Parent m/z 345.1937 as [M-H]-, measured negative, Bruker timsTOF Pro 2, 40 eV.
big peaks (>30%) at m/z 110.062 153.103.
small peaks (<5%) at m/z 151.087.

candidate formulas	C9H28FN8O3P (+1.1 ppm), C18H26N4O3 (+1.4 ppm), C12H27N8O2P (+4.4 ppm); 28 CHNOPSFCl formulas within 10 ppm
formula	C18H26N4O3
fragments	153.103 C8H13N2O-, 110.062 C6H8NO-
smiles	Cc1cnc(OC(C)C)c(NC(=O)N2CC3CCCC3(C(N)=O)C2)c1
